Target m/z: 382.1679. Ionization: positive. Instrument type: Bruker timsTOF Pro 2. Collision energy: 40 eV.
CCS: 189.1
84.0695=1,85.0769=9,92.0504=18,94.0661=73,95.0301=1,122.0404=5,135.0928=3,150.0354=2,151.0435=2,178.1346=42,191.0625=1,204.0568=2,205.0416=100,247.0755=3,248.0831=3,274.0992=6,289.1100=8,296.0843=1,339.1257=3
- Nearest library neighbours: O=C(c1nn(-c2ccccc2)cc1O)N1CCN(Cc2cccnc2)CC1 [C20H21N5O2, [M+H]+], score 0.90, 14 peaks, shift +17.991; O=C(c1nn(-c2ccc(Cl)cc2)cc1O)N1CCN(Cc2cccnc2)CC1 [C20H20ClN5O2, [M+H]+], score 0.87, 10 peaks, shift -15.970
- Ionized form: [M+H]+
- Exact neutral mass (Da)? 381.1601
- Proposed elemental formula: C20H20FN5O2
- Product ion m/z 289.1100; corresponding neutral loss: C6H7N
- Elucidated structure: O=C(c1nn(-c2ccc(F)cc2)cc1O)N1CCN(Cc2cccnc2)CC1
